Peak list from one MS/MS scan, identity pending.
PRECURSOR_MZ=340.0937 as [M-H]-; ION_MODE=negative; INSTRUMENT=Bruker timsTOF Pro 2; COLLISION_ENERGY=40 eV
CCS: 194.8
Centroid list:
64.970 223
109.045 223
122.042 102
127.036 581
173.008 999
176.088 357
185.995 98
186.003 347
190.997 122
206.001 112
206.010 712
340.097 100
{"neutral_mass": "341.1010", "fragments": "206.010 C7H6F2NO2S-; 186.003 C7H5FNO2S-; 173.008 C7H6FO2S-; 127.036 C7H5F2-; 109.045 C7H6F-", "formula": "C15H17F2N3O2S", "rdbe": "8", "groups": "sulfonamide, benzene ring, imidazole, aryl fluoride", "smiles": "Cc1cc(S(=O)(=O)NCC2CCn3ccnc3C2)c(F)cc1F"}
